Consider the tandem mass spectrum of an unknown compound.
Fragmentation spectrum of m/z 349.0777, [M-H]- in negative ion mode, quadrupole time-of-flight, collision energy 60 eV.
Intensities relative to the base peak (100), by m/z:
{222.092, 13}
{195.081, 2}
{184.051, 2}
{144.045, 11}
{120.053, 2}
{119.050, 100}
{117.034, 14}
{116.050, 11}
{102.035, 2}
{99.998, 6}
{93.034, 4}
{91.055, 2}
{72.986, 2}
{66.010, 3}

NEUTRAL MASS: 350.0837
PRECURSOR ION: C18H13N4O2S-
FORMULA: C18H14N4O2S
RDBE: 14
SMILES: O=C(Nc1nncs1)NC(c1ccccc1)c1cc2ccccc2o1
NAME: 1-[(1-benzofuran-2-yl)(phenyl)methyl]-3-(1,3,4-thiadiazol-2-yl)urea
